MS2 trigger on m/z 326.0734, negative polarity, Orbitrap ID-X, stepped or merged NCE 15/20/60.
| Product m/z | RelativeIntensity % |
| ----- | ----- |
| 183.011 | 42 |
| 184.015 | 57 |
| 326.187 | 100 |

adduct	[M+Cl]-
candidate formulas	C14H17N3O2S (-0.5 ppm), C8H16F3N3O5 (-0.7 ppm), C12H11F2N7 (-1.4 ppm), C7H20ClFN5O2P (+4.4 ppm), C16H18ClNO2 (+4.8 ppm); 19 CHNOPSFCl formulas within 5 ppm
formula	C14H17N3O2S
precursor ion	C14H17ClN3O2S-
fragments	183.011 C6H5N3O2S-
groups	sulfonamide; benzene ring; pyridine
name	6-(benzylamino)-N,N-dimethylpyridine-3-sulfonamide
smiles	CN(C)S(=O)(=O)c1ccc(NCc2ccccc2)nc1
